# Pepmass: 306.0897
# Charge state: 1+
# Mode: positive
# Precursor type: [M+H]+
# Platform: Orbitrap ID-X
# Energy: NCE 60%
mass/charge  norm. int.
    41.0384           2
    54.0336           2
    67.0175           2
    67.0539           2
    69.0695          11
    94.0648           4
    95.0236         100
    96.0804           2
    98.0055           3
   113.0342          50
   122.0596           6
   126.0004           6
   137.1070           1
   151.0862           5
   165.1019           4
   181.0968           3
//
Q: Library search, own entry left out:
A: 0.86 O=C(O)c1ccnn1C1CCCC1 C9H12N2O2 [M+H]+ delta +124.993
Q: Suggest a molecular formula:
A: C14H15N3O3S
Q: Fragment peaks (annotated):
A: 126.0004 C5H4NOS+, 95.0236 C4H3N2O+, 69.0695 C5H9+
Q: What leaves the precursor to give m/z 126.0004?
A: C9H12N2O2
Q: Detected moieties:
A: carboxylic acid, amide, thiophene, pyrazole
Q: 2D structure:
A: O=C(O)c1csc(NC(=O)c2ccn(C3CCCC3)n2)c1
